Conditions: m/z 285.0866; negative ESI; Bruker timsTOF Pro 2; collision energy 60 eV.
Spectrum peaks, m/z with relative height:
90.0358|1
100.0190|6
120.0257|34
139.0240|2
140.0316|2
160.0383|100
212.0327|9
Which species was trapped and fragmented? [M-H]-
Formulas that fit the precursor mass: C9H23N2O2PS2 (+0.1 ppm), C13H13F3N2O2 (+3.4 ppm), C12H24Cl2OS (+4.8 ppm), C10H20ClFN2O2S (+7.2 ppm); 39 CHNOPSFCl formulas within 10 ppm
Formula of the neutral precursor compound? C13H13F3N2O2
What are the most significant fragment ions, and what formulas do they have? 212.0327 C10H5F3NO-, 160.0383 C7H5F3N-, 120.0257 C7H3FN-, 100.0190 C7H2N-
Connectivity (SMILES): O=C1CC(C(=O)Nc2cccc(C(F)(F)F)c2)CCN1
